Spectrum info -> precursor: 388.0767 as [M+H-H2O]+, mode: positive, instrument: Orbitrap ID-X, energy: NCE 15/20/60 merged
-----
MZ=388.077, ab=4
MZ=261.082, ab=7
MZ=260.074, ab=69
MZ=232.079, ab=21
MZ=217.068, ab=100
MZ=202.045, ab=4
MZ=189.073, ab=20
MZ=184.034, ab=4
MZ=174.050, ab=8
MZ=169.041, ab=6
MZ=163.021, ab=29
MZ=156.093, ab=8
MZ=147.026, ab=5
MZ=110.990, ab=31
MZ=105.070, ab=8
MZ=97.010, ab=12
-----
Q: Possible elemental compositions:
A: C20H20ClNO4S (-0.4 ppm), C12H15F4N3O8 (+1.1 ppm), C11H13F6N7OS (-1.6 ppm), C24H12ClN5 (+4.6 ppm); 102 CHNOPSFCl formulas within 5 ppm
Q: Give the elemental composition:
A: C20H20ClNO4S
Q: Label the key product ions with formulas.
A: 261.082 C14H15NO2S+, 260.074 C14H14NO2S+, 232.079 C13H14NOS+, 163.021 C9H7OS+, 105.070 C8H9+
Q: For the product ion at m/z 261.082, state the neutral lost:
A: C6H4ClO
Q: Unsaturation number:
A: 11
Q: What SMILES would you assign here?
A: CC(C)(Oc1ccc(Cl)cc1)C(=O)NCC(O)c1ccc(-c2ccsc2)o1
